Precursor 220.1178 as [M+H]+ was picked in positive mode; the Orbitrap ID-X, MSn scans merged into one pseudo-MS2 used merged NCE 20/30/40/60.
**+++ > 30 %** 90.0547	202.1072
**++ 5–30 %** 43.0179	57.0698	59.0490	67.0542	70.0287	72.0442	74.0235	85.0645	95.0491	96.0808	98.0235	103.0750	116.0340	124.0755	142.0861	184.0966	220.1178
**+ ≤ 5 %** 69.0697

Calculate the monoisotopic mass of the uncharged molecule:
219.1107
Which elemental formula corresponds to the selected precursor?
C9H18NO5+
Peak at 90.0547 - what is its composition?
C3H8NO2+
What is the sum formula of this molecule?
C9H17NO5
How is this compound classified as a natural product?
Amino acids and Peptides; Small peptides; Dipeptides
Resolved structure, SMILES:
CC(C)(CO)C(O)C(=O)NCCC(=O)O
Which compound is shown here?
pantothenic acid
